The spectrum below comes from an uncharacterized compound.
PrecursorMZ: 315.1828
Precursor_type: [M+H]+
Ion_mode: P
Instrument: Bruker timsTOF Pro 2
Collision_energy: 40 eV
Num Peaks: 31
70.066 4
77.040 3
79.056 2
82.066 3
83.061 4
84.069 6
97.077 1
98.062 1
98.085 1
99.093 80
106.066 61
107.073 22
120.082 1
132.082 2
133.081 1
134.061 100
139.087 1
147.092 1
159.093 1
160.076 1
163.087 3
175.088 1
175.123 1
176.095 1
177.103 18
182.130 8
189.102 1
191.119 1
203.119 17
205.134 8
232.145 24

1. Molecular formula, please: C17H22N4O2
2. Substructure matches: amide; tertiary amine; pyridine; piperazine
3. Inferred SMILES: C(C(=O)N1CCN(Cc2cc(C)on2)CC1)c1ccc(C)nc1
